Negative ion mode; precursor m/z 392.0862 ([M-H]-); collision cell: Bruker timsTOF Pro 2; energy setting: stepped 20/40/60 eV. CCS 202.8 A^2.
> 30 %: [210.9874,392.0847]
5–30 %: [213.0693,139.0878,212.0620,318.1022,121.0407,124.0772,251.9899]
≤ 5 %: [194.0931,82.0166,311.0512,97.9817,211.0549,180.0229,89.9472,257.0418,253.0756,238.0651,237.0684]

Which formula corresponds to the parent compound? C16H19N5O3S2. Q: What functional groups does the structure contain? amide; thioether; furan. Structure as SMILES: N(C(=O)CSc1nnc(NCc2ccco2)s1)c1cc(C(C)(C)C)no1. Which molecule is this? N-(3-tert-butyl-1,2-oxazol-5-yl)-2-[(5-{[(furan-2-yl)methyl]amino}-1,3,4-thiadiazol-2-yl)sulfanyl]acetamide.
